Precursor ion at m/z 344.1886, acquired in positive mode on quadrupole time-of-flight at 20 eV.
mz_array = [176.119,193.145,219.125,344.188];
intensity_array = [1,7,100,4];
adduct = [M+H]+
formula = C18H22FN5O
smiles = Cc1ccc(N2CCCC(NC(=O)NCc3cccc(F)c3)C2)nn1
